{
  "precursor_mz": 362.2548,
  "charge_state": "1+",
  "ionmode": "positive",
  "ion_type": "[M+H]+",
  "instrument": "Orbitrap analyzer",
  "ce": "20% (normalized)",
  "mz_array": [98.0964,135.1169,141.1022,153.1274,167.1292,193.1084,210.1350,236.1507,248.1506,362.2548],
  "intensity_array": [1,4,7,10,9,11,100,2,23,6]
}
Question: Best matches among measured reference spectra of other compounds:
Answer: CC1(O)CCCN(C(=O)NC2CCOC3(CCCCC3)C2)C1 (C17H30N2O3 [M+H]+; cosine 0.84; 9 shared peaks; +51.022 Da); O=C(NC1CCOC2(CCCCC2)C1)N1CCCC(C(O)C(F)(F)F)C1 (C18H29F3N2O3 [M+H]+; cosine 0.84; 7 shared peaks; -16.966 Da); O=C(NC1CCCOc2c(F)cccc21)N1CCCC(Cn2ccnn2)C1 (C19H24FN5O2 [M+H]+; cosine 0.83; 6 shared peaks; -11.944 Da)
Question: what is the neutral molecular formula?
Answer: C19H31N5O2
Question: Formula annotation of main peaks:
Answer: 248.1506 C12H18N5O+, 210.1350 C9H16N5O+, 193.1084 C9H13N4O+, 167.1292 C8H15N4+, 153.1274 C10H17O+
Question: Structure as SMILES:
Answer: O1CCC(NC(=O)N2CCCC(Cn3ccnn3)C2)CC12CCCCC2
